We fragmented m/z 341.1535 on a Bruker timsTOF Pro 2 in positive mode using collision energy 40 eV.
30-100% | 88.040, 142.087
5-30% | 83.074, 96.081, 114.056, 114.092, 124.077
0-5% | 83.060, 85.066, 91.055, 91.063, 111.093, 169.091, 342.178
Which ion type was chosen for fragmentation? [M+H]+
Formula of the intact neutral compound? C16H24N2O4S
Going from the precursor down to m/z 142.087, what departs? C9H13NO2S
Calculate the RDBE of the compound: 6
2D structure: CCCc1ccccc1S(=O)(=O)NC1CCN(CC(=O)O)CC1
Name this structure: 2-[4-(2-propylbenzenesulfonamido)piperidin-1-yl]acetic acid
